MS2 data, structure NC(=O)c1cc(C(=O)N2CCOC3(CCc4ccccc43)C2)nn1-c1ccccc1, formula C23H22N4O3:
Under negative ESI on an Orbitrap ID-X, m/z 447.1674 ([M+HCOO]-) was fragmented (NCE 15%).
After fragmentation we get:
#Mass  int  Annotation
44.9977  100
401.1621  57  C23H21N4O3-
41.9980  35  CNO-
